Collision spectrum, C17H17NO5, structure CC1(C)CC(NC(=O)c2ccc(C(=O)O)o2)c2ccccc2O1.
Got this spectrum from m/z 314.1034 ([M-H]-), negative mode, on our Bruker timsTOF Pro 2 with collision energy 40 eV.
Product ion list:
High [> 30 %] at m/z 109.017 [C5H3NO2-] 110.025 [C5H4NO2-] 118.030 [C7H4NO-] 120.045 [C7H6NO-] 143.050 [C10H7O-] 186.056 [C11H8NO2-] 214.052 [C12H8NO3-].
Mid [5–30 %] at m/z 172.040.
Collision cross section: 184.9
